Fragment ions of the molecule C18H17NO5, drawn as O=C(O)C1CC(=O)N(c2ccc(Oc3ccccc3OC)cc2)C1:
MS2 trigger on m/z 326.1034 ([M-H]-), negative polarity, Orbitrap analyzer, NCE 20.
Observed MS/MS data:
(99.0079, 100);(282.1124, 78);(296.0906, 9);(326.1023, 64)
